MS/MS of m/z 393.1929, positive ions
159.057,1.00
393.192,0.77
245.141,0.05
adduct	[M+H]+
formula	C22H24N4O3
fragments	245.141 C13H17N4O+; 159.057 C9H7N2O+
smiles	n1(C)cnc2cc(C(=O)N3CCN(C(=O)Cc4cccc(OC)c4)CC3)ccc21
name	2-(3-methoxyphenyl)-1-[4-(1-methyl-1H-1,3-benzodiazole-5-carbonyl)piperazin-1-yl]ethan-1-one
instrument	Bruker timsTOF Pro 2
collision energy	20 eV
ccs	188.1
